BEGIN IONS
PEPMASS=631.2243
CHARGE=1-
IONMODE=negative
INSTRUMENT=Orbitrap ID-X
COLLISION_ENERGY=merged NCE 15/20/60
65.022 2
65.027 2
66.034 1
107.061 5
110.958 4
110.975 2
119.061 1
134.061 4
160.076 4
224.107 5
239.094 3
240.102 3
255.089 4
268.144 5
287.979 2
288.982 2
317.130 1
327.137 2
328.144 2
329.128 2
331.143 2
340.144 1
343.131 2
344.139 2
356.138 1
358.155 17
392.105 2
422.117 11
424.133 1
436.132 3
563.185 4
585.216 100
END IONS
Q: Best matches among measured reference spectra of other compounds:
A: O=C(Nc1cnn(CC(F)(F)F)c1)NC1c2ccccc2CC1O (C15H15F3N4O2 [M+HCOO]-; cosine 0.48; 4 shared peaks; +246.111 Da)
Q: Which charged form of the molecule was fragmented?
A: [M+HCOO]-
Q: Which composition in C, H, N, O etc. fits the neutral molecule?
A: C32H34N4O5S
Q: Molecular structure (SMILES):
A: c1(C(=O)N(C)C)cccc(-c2ccc(OC)c(S(=O)(=O)Nc3cccc(NCCNC(=O)c4cccc(C)c4)c3)c2)c1
Q: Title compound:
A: Orexin 2 Receptor Agonist
